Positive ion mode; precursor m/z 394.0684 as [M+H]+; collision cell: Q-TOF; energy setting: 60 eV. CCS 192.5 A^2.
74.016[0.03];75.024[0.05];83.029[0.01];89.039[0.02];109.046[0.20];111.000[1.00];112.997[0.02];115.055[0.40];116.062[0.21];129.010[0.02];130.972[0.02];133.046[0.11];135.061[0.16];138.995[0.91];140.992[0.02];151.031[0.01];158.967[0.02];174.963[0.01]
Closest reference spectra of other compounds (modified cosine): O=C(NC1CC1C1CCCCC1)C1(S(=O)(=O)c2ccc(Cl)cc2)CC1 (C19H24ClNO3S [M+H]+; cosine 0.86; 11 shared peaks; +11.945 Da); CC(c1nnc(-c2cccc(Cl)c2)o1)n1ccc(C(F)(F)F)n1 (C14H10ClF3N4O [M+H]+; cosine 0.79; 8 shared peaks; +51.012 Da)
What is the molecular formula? C19H17ClFNO3S
Compound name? 1-(4-chlorobenzenesulfonyl)-N-[(1R,2S)-2-(4-fluorophenyl)cyclopropyl]cyclopropane-1-carboxamide
SMILES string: C1(NC(=O)C2(S(=O)(=O)c3ccc(Cl)cc3)CC2)CC1c1ccc(F)cc1
